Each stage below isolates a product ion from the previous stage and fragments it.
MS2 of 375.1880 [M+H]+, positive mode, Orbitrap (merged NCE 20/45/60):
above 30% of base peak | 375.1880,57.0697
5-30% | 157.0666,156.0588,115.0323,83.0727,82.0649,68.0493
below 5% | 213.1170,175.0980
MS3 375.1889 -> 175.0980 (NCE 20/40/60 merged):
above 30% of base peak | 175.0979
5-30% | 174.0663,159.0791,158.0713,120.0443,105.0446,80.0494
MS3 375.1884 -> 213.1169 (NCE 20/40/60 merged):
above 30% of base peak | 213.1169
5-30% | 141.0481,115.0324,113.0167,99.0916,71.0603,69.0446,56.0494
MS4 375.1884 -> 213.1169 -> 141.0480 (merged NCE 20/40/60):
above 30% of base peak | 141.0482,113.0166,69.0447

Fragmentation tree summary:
C16H31N4O2S2+ -(C7H14O2S)-> C9H17N4S+ -(C3H8N2)-> C6H9N2S+
Formula	C16H30N4O2S2
Smiles	C(CCC(C)(C)C)S(=O)(=O)N1CCCN(c2nc(CC)ns2)CC1
